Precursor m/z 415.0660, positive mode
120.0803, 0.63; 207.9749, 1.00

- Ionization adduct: [M+H]+
- What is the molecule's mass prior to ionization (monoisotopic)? 414.0579
- what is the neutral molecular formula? C20H19BrN2O3
- Calculated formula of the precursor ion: C20H20BrN2O3+
- Fragment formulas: 207.9749 C9H7BrN+; 120.0803 C8H10N+
- Groups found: carboxylic acid, amide, benzene ring, indole, aryl bromide
- Annotated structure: C(Cc1ccccc1)(NC(=O)CCn1ccc2cc(Br)ccc21)C(=O)O
- Which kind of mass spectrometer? Orbitrap ID-X
- Which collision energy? NCE 60%
